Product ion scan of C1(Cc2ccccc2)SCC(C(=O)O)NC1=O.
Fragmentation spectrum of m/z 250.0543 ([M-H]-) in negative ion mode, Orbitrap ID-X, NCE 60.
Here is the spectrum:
41.998 (100), 71.967 (6), 72.975 (65), 115.009 (56), 117.070 (7), 145.065 (6)
